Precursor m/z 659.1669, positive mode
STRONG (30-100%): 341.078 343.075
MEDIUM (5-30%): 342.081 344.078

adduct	[2M+Na]+
formula	C15H15ClN4O2
instrument	Bruker timsTOF Pro 2
collision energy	20/40/60 eV combined
ccs	263.1
